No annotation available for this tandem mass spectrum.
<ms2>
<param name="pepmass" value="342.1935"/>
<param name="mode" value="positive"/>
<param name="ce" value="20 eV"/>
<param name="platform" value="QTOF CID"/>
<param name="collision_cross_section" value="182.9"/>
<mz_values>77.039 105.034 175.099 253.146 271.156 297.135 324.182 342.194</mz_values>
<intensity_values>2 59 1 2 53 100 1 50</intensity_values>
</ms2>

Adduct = [M+H]+
Neutral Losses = C2H7N (dimethylamine or ethylamine) to 297.135
Formula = C18H23N5O2
Smiles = C1CCN(C(=O)NCC)CC1c1n[nH]cc1NC(=O)c1ccccc1
